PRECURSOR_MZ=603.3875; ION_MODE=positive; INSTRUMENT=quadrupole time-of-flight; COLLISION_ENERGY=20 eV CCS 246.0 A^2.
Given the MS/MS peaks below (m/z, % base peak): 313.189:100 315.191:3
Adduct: [2M+Na]+
Formula: C17H26N2O2
Fragments: 313.189 C17H26N2NaO2+
